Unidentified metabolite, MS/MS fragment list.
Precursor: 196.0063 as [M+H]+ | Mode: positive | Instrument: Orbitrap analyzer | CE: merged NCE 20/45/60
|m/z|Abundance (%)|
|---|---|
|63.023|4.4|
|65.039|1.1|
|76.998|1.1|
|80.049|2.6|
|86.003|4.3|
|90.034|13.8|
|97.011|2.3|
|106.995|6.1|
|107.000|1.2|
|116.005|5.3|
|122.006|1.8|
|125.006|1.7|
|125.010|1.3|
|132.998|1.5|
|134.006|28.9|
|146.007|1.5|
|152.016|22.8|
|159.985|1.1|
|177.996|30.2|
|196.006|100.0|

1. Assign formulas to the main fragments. 177.996 C8H4NO2S+; 152.016 C7H6NOS+; 134.006 C7H4NS+
2. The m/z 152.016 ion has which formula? C7H6NOS+
3. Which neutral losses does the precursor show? H2O (water) to 177.996; CO2 (carbon dioxide) to 152.016
4. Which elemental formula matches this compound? C8H5NO3S
5. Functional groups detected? carboxylic acid; pyridine; thiophene
6. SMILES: O=C(O)c1cc2cc[nH]c(=O)c2s1
